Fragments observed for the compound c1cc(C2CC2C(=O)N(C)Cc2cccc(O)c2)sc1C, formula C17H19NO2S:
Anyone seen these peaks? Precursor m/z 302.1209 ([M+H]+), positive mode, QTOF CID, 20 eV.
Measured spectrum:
107.0496:100[C7H7O+] 133.0653:4[C9H9O+] 137.0424:16[C8H9S+] 138.0917:7[C8H12NO+] 165.0372:46[C9H9OS+] 195.0716:18[C10H13NOS+] 204.1023:7[C12H14NO2+] 302.1213:95[C17H20NO2S+]
